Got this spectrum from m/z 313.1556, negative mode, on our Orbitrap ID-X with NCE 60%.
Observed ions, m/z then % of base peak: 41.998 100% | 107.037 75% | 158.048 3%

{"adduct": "[M-H]-", "candidate_formulas": "C18H22N2O3 (-0.5 ppm), C15H26ClF3O (+1.4 ppm), C10H26N4O5S (+1.5 ppm), C13H23ClN6O (+2.2 ppm); 17 CHNOPSFCl formulas within 5 ppm", "formula": "C18H22N2O3", "fragments": "41.998 CNO-", "smiles": "CCOc1ccc(NC(=O)NCC(C)(O)c2ccccc2)cc1"}
